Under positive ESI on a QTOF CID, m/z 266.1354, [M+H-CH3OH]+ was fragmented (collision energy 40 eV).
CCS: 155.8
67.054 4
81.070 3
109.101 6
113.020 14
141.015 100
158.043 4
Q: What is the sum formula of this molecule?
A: C16H21F2NO2
Q: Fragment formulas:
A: 158.043 C7H6F2NO+, 141.015 C7H3F2O+, 113.020 C6H3F2+, 109.101 C8H13+, 81.070 C6H9+, 67.054 C5H7+
Q: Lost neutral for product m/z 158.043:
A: C8H12
Q: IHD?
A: 6
Q: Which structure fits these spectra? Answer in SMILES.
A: COCCC1(CNC(=O)c2cc(F)ccc2F)CCCC1
Q: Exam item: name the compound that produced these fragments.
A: 2,5-difluoro-N-{[1-(2-methoxyethyl)cyclopentyl]methyl}benzamide
